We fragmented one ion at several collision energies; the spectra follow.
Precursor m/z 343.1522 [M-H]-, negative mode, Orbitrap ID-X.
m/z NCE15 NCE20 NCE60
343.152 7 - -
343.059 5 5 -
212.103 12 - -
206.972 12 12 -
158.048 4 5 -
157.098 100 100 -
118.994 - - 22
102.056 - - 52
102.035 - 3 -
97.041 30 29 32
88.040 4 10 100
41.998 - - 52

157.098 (C7H13N2O2-) is most intense at low collision energy but is overtaken by 88.040 (C3H6NO2-) at high collision energy.
1. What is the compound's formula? C16H20N6O3
2. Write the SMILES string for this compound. COCC(=O)N1CCN(C(=O)Cn2nnnc2-c2ccccc2)CC1
